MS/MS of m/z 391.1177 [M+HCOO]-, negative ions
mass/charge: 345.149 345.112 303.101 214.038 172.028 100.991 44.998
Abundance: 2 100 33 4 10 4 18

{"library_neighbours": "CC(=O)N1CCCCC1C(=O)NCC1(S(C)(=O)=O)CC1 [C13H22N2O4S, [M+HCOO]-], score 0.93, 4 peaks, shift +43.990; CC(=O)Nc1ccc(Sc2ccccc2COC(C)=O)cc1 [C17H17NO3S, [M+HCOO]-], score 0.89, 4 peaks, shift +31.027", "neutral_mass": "346.1197", "formula": "C17H19ClN4O2", "fragments": "345.112 C17H18ClN4O2-, 303.101 C15H16ClN4O-, 172.028 C6H7ClN3O-, 100.991 C3H2ClN2-", "rdbe": "10", "smiles": "CC(=O)N1CCC(NC(=O)CCn2cc(Cl)cn2)c2ccccc21", "instrument": "Orbitrap ID-X", "collision_energy": "NCE 20"}
